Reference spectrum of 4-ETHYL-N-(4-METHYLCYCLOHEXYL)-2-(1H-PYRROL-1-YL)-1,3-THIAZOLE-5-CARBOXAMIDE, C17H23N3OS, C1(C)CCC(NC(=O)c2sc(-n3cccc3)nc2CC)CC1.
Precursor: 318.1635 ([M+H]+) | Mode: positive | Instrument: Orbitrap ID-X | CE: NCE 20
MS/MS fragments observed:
Mass: 318.1632 222.0695 205.0429 179.0637
abundance: 100 14 9 5
annotation: [C17H24N3OS+] [C10H12N3OS+] [C10H9N2OS+] [C9H11N2S+]
